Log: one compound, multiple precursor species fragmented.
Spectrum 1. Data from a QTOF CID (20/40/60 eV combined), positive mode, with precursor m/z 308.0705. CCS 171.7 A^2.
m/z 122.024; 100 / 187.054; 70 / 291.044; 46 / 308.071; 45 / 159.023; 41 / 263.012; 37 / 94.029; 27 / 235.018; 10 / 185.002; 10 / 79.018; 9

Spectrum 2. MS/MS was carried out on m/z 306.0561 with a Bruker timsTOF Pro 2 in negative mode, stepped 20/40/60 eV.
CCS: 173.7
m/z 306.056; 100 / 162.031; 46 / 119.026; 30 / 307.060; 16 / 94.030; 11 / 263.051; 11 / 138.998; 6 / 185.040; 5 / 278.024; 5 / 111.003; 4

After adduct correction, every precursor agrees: 307.0632 from 308.0705 as [M+H]+; 307.0634 from 306.0561 as [M-H]-.
FORMULA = C13H13N3O4S
FRAGMENTS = from the [M+H]+ precursor, 291.044 C13H11N2O4S+, 263.012 C11H7N2O4S+, 187.054 C7H11N2O2S+, 122.024 C6H4NO2+, 94.029 C5H4NO+
SMILES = CCOC(=O)c1sc(NC(=O)c2ccc(=O)[nH]c2)nc1C
